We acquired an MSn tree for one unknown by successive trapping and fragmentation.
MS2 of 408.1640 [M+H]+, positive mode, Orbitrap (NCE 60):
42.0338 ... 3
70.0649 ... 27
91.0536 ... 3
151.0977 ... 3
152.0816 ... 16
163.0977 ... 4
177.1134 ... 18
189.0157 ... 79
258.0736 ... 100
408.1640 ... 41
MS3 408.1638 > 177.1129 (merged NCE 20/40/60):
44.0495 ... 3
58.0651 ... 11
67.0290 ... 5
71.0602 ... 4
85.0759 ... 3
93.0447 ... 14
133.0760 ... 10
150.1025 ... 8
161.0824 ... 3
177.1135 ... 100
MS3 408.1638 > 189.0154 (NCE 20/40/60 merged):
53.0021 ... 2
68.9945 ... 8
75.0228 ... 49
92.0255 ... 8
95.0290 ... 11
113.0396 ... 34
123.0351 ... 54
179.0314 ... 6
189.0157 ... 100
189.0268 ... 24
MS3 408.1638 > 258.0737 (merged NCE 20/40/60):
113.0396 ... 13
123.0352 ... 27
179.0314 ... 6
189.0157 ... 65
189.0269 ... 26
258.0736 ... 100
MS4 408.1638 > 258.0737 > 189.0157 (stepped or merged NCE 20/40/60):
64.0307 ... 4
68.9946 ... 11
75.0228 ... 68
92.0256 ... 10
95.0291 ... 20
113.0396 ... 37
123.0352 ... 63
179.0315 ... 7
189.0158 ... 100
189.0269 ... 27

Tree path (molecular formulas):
C19H21F3N5O2+ -(C10H8F3NO2)-> C9H13N4+
C19H21F3N5O2+ -(C11H17N5)-> C8H4F3O2+
C19H21F3N5O2+ -(C7H10N4)-> C12H11F3NO2+ -(C4H7N)-> C8H4F3O2+
{"formula": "C19H20F3N5O2", "smiles": "CC1CN=C2C=C(N3CCN(C(=O)c4cccc(OC(F)(F)F)c4)CC3)N=CN21", "name": "1-{3-METHYL-2H,3H-IMIDAZO[1,2-C]PYRIMIDIN-7-YL}-4-[3-(TRIFLUOROMETHOXY)BENZOYL]PIPERAZINE"}
